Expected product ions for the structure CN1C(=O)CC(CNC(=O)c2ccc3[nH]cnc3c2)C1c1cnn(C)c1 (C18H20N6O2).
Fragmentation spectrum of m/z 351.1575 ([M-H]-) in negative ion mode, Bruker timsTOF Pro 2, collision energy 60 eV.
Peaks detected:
115.0295 / 29 [C7H3N2-]
116.0378 / 266 [C7H4N2-]
117.0462 / 999 [C7H5N2-]
142.0400 / 62 [C8H4N3-]
172.0519 / 311 [C9H6N3O-]
CCS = 181.8
